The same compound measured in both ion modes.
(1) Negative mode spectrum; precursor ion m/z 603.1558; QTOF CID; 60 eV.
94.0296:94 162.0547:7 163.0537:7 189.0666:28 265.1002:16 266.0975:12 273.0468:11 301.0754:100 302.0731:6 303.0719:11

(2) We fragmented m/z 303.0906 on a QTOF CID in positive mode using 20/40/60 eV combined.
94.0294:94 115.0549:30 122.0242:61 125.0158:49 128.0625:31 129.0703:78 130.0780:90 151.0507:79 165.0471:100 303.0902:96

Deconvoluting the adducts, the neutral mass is 302.0815 from 603.1558 as [2M-H]-; 302.0833 from 303.0906 as [M+H]+.
Formula: C16H15ClN2O2
Fragments: from the [M+H]+ precursor, 165.0471 C10H10Cl+; 151.0507 C7H7N2O2+; 130.0780 C10H10+; 129.0703 C10H9+; 94.0294 C5H4NO+
Smiles: O=C(c1cccc(=O)[nH]1)N1CCCC1c1ccccc1Cl
